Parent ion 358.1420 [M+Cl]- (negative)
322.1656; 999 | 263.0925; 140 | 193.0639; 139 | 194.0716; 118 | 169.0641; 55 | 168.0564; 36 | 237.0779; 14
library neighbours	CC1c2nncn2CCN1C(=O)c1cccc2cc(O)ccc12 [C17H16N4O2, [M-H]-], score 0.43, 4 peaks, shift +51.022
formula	C18H21N5O
precursor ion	C18H21ClN5O-
fragments	322.1656 C18H20N5O-, 263.0925 C15H11N4O-, 194.0716 C12H8N3-, 193.0639 C12H7N3-, 169.0641 C10H7N3-
smiles	CC(CN(C)C)NC(=O)c1cccc2[nH]c(-c3ccncc3)nc12
instrument	Orbitrap ID-X
collision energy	NCE 15/20/60 merged
